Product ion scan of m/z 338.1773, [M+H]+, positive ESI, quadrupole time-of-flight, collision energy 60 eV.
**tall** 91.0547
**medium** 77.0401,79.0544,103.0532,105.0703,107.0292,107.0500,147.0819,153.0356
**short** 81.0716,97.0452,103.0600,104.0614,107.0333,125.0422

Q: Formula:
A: C18H24FNO4
Q: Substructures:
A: amide, alcohol, benzene ring, aryl fluoride
Q: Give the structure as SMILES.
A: CCOC1CC(NC(=O)c2ccc(CO)c(F)c2)C12CCOCC2
